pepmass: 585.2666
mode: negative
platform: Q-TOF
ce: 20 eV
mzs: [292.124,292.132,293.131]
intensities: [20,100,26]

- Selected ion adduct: [2M-H]-
- neutral_monoisotopic_mass: 293.1376
- Assigned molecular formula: C14H19N3O4
- Label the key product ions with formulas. 292.132 C14H18N3O4-
